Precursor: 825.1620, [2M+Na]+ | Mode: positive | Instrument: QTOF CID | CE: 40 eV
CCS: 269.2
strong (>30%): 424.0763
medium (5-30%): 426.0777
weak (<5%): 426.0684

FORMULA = C19H19N3O3S2
